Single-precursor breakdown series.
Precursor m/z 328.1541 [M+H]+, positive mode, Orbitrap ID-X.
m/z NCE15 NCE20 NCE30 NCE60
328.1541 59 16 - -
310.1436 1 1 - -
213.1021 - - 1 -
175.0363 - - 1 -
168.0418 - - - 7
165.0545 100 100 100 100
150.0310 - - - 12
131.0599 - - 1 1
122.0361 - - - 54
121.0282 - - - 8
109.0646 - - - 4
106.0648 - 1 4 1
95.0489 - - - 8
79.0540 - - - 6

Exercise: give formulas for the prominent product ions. 165.0545 C9H9O3+, 150.0310 C8H6O3+, 122.0361 C7H6O2+. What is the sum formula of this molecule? C19H21NO4. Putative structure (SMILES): COc1cccc(C(=O)NCC2Cc3ccccc3CO2)c1OC. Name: N-(isochroman-3-ylmethyl)-2,3-dimethoxybenzamide.
